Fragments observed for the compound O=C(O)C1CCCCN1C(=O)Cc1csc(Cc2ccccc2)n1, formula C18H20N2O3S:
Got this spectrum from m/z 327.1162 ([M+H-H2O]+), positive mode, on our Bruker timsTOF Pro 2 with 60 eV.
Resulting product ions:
- 91.0546;100
- 109.0110;61
- 281.0750;49
- 136.0220;47
- 110.0075;41
- 164.0539;35
- 224.0533;35
- 164.0175;34
- 138.0013;32
- 120.0811;30
- 253.0803;29
- 130.0655;25
- 115.0547;22
- 135.0226;22
- 148.0762;21
- 226.0688;20
